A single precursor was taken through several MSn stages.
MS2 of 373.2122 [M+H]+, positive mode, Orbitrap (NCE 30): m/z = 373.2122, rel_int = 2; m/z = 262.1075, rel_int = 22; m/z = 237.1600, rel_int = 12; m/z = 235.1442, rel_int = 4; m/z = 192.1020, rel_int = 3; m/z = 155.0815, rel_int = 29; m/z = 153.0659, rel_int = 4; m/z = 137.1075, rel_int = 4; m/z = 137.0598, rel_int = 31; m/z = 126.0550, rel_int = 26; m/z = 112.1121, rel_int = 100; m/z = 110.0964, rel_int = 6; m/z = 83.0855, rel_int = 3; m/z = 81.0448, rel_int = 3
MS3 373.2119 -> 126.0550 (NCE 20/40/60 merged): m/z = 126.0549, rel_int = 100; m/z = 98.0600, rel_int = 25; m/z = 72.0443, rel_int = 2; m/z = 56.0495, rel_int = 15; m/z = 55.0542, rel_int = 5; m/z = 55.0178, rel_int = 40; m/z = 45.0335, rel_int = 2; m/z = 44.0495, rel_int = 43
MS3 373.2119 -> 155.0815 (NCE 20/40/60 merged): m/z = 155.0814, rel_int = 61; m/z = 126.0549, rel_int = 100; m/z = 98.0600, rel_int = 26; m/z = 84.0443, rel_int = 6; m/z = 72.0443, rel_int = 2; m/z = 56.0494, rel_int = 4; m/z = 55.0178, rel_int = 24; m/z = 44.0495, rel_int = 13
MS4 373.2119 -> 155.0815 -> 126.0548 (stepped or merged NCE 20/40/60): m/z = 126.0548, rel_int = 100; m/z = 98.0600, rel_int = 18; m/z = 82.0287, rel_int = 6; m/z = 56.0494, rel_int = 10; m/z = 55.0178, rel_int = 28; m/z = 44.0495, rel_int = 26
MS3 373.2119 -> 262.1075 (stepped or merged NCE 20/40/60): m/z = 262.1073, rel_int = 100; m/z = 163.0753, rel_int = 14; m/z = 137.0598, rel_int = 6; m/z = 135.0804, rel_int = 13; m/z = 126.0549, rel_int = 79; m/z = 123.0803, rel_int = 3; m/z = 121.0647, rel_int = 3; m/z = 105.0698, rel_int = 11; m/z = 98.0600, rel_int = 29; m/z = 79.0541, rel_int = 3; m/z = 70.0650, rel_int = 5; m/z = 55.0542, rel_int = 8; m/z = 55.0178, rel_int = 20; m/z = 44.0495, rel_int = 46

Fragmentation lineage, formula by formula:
C21H29N2O4+ -(C15H21NO2)-> C6H8NO2+
C21H29N2O4+ -(C14H18O2)-> C7H11N2O2+ -(CH3N)-> C6H8NO2+
C21H29N2O4+ -(C7H13N)-> C14H16NO4+
State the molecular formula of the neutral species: C21H28N2O4
Please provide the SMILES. COc1ccc2c(c1)OCCN(C(=O)C1CC(=O)N(C3CCCCC3)C1)C2
